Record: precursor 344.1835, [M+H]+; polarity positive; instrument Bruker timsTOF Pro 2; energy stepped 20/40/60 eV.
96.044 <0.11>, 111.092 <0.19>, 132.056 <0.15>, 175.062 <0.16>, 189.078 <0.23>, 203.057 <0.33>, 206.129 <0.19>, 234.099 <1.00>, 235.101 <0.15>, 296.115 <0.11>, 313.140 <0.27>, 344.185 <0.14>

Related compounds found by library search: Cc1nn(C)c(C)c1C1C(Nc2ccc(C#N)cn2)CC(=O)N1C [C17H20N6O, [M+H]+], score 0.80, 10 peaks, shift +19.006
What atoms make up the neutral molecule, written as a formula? C16H21N7O2
Give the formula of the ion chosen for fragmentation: C16H22N7O2+
Annotated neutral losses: CH5N (methylamine) to 313.140
Tentative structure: Cc1nn(C)c(C)c1C1C(Nc2cncc(C(N)=O)n2)CC(=O)N1C
Best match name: 6-{[(2S,3R)-1-methyl-5-oxo-2-(1,3,5-trimethyl-1H-pyrazol-4-yl)pyrrolidin-3-yl]amino}pyrazine-2-carboxamide
